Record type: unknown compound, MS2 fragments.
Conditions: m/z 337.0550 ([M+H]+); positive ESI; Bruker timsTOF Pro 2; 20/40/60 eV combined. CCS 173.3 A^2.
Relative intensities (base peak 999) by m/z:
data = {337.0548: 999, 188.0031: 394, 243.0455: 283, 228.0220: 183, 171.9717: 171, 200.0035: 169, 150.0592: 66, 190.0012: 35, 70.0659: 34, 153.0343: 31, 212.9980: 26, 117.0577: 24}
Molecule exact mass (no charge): 336.0466
Looking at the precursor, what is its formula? C13H19Cl2N2O2S+
What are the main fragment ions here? 243.0455 C11H13Cl2N2+, 200.0035 C9H8Cl2N+, 188.0031 C8H8Cl2N+, 171.9717 C7H4Cl2N+, 150.0592 C5H12NO2S+
Assign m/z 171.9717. C7H4Cl2N+
Loss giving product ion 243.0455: C2H6O2S
Suggest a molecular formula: C13H18Cl2N2O2S
Unsaturation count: 5
Substructures: sulfone; tertiary amine; aniline nitrogen; benzene ring; piperazine; aryl chloride
Putative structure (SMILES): CS(=O)(=O)CCN1CCN(c2c(Cl)cccc2Cl)CC1
